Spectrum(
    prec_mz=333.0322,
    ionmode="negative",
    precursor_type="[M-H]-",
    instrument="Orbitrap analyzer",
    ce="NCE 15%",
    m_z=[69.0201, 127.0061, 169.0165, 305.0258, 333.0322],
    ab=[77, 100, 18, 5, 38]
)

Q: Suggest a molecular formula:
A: C13H11ClN6OS
Q: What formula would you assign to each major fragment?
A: 69.0201 CHN4-
Q: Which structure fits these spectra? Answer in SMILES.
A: O=C(CC(c1ccsc1)n1cnnn1)Nc1ccc(Cl)cn1
